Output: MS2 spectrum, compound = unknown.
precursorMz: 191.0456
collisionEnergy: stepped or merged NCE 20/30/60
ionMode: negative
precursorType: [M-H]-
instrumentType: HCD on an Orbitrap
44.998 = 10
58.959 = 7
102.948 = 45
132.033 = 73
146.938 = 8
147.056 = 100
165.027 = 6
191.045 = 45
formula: C9H8N2O3
smiles: Cn1c(=O)[nH]c2ccc(C(=O)O)cc21
